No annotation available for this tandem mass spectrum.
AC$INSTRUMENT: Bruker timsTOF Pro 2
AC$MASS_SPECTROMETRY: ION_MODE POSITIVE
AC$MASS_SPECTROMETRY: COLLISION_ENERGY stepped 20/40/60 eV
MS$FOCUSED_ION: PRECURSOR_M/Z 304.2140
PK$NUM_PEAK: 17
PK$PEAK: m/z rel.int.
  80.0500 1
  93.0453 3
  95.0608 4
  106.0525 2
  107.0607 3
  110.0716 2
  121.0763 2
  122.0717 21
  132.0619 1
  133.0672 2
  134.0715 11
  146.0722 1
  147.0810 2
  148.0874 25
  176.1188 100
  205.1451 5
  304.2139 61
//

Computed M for [M+H]+: 304.2140 - 1.0073 = 303.2067
Searched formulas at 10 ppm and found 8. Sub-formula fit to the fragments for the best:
C13H26FN5O2 -1.1 ppm, 6%
C16H25N5O +2.7 ppm, 99%
C14H30N3O2P -2.8 ppm, 8%
C13H29N5OS -8.4 ppm, 5%
Formula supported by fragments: C16H25N5O, +2.7 ppm, RDBE 7.
The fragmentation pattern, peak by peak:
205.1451 C11H17N4+, loss of C5H9NO
176.1188 C10H14N3+, loss of C6H12N2O
148.0874 C8H10N3+, loss of C8H16N2O
134.0715 C7H8N3+, loss of C9H18N2O
122.0717 C6H8N3+, loss of C10H18N2O
Likely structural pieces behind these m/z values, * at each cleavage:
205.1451 *CNC1CCCN(c2ccc(C)nn2)C1
176.1188 *C1CCCN(c2ccc(C)nn2)C1
Taken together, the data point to Cc1ccc(N2CCCC(NCC(=O)NCC3CC3)C2)nn1 (C16H25N5O).
